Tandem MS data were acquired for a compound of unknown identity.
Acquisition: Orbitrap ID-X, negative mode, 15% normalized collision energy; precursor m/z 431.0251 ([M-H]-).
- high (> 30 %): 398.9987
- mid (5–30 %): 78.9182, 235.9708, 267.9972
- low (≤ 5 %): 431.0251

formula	C19H17BrN2O5
smiles	COC(=O)N1CCc2ccc(Br)cc2C1C(=O)Nc1ccc2c(c1)OCO2
